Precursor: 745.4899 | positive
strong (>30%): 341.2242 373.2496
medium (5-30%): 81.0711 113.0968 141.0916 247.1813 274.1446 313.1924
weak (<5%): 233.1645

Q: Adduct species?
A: [2M+H]+
Q: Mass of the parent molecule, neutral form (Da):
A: 372.2413
Q: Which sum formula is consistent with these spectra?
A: C22H32N2O3
Q: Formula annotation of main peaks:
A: 373.2496 C22H33N2O3+, 341.2242 C21H29N2O2+, 313.1924 C19H25N2O2+, 274.1446 C16H20NO3+, 247.1813 C15H23N2O+, 141.0916 C8H13O2+, 113.0968 C7H13O+, 81.0711 C6H9+
Q: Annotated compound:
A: 1-(2-methoxyethyl)-N-[2-methyl-4-(4-methylpiperidine-1-carbonyl)phenyl]cyclobutane-1-carboxamide
Q: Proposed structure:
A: COCCC1(C(=O)Nc2ccc(C(=O)N3CCC(C)CC3)cc2C)CCC1
Q: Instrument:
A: Bruker timsTOF Pro 2
Q: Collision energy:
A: 60 eV
Q: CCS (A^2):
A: 275.4
